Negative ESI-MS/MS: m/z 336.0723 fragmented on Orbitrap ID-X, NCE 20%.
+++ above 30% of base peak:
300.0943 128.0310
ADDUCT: [M+Cl]-
FORMULA: C16H13F2N3O
FRAGMENTS: 300.0943 C16H12F2N3O-
NEUTRAL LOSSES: ClH (hydrogen chloride) to 300.0943
NAME: 1-(3,4-difluorophenyl)-3-(1-methyl-1H-indol-3-yl)urea
SMILES: Cn1cc(NC(=O)Nc2ccc(F)c(F)c2)c2ccccc21
